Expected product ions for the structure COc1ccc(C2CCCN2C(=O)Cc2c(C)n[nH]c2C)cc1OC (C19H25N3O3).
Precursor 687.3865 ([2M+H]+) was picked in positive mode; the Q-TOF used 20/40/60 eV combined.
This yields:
[70.065, 5%]
[109.076, 7%]
[137.071, 5%]
[191.107, 9%]
[206.129, 4%]
[344.198, 100%]
CCS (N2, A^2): 255.3
